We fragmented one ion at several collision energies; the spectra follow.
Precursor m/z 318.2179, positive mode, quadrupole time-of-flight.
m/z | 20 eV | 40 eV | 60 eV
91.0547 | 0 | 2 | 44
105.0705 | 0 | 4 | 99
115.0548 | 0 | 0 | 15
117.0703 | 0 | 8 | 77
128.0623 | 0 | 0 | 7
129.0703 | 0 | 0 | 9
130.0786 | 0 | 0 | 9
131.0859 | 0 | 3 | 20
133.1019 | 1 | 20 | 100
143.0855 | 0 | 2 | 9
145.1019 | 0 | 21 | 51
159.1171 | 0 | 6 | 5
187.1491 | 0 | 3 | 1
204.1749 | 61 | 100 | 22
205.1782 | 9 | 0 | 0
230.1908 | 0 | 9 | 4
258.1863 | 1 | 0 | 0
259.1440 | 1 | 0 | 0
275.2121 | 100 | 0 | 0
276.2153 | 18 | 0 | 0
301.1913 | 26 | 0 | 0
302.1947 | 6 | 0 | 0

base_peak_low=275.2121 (C17H27N2O+); base_peak_high=133.1019 (C10H13+)
1. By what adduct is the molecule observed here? [M+H]+
2. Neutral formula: C18H27N3O2
3. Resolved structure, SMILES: CC(NC(N)=O)C(=O)N1CCC(Cc2ccc(C(C)C)cc2)C1
